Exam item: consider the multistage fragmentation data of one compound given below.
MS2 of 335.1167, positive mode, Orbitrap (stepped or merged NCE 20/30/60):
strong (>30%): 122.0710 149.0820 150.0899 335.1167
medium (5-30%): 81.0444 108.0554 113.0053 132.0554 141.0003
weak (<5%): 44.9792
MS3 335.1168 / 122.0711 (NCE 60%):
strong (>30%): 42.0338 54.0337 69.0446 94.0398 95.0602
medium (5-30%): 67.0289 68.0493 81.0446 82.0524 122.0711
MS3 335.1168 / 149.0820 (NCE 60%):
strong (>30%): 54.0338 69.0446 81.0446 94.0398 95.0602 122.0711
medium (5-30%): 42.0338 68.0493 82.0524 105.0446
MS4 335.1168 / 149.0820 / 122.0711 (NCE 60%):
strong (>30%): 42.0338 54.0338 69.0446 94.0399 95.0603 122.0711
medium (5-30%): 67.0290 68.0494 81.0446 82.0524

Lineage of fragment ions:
C15H19N4O3S+, minus C9H11NO3S gives C6H8N3+
C15H19N4O3S+, minus C8H10O3S gives C7H9N4+, minus CHN gives C6H8N3+
What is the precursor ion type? [M+H]+. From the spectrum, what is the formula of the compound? C15H18N4O3S. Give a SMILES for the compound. CCOc1ccccc1S(=O)(=O)NCCn1ccn2nccc12.
